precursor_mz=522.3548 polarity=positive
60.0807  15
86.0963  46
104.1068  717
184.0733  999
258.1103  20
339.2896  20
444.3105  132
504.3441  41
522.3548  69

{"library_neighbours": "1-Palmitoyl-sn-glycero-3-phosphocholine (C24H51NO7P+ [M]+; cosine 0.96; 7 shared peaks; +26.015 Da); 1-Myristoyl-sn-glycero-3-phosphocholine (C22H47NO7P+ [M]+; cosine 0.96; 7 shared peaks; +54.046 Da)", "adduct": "[M]+", "formula": "C26H53NO7P+", "fragments": "504.3441 C26H51NO6P+, 184.0733 C5H15NO4P+, 104.1068 C5H14NO+, 86.0963 C5H12N+", "class": "Glycerophospholipids", "smiles": "CCCCCCCCC=CCCCCCCCC(=O)OCC(O)COP(=O)(O)OCC[N+](C)(C)C", "name": "1-Oleoylglycerophosphocholine", "instrument": "Orbitrap ID-X", "collision_energy": "30% (normalized)"}
